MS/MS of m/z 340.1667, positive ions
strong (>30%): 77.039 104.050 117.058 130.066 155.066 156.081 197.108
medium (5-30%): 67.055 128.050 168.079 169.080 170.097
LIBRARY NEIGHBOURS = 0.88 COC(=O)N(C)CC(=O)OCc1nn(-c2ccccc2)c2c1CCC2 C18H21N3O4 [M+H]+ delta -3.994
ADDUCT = [M+H]+
CANDIDATE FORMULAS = C19H21N3O3 (+3.3 ppm), C17H23F2N3S (+4.0 ppm), C11H26ClN7OS (-4.1 ppm); 44 CHNOPSFCl formulas within 10 ppm
FORMULA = C19H21N3O3
SMILES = O=C1CCC(C(=O)OCc2nn(-c3ccccc3)c3c2CCC3)CN1
NAME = {1-phenyl-1H,4H,5H,6H-cyclopenta[c]pyrazol-3-yl}methyl 6-oxopiperidine-3-carboxylate
INSTRUMENT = Bruker timsTOF Pro 2
COLLISION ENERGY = 60 eV
CCS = 179.5
